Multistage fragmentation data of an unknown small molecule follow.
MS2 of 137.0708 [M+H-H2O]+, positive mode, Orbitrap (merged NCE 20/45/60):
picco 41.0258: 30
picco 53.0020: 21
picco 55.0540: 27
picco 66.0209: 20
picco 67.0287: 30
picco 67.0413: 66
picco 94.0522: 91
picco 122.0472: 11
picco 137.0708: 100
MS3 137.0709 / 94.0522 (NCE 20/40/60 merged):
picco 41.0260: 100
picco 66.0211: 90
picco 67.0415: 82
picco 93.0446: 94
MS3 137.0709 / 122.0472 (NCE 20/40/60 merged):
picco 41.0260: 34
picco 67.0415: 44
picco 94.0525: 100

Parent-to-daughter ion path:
C7H9N2O+, minus C2H3O gives C5H6N2+
C7H9N2O+, minus CH3 gives C6H6N2O+
Question: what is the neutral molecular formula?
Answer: C7H10N2O2
Question: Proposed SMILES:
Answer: CC(C)c1cc(C(=O)O)n[nH]1
